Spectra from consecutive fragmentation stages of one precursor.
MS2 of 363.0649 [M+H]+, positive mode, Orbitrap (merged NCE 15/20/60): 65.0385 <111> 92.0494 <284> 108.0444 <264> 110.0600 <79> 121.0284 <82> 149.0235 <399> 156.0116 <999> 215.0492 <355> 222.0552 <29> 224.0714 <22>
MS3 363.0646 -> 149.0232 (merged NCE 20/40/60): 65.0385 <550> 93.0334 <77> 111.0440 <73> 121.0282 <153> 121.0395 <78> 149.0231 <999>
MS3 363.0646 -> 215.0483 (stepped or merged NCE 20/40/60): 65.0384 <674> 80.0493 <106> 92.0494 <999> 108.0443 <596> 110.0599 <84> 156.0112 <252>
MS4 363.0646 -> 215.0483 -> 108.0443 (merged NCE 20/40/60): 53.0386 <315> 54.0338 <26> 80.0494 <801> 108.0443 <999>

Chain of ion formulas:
C16H15N2O6S+ -(C8H10N2O3S)-> C8H5O3+
C16H15N2O6S+ -(C8H4O3)-> C8H11N2O3S+
{"formula": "C16H14N2O6S", "smiles": "CC(=O)NS(=O)(=O)c1ccc(NC(=O)c2ccccc2C(=O)O)cc1", "name": "Phthalylsulfacetamide"}
